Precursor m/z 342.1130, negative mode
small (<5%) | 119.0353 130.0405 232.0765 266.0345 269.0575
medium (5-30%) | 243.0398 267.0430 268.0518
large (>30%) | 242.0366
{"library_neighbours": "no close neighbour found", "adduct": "[M-H]-", "neutral_mass": "343.1200", "candidate_formulas": "C17H18ClN5O (+0.8 ppm), C9H19ClF5N5O (+1.3 ppm), C13H19FN5O3P (-2.0 ppm), C14H28Cl2NO2P (-9.3 ppm); 69 CHNOPSFCl formulas within 10 ppm", "formula": "C17H18ClN5O", "fragments": "267.0430 C14H8ClN4-", "groups": "tertiary amine; nitrile; benzene ring; morpholine; aryl chloride", "smiles": "CN1CCOC(C(Nc2cnc(C#N)cn2)c2ccc(Cl)cc2)C1", "instrument": "Bruker timsTOF Pro 2", "collision_energy": "40 eV", "ccs": "250.8"}
